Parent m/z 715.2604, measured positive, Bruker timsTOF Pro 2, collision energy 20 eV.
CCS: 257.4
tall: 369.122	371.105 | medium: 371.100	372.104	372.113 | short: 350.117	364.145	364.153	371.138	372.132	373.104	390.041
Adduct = [2M+Na]+
Formula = C18H22N2O3S
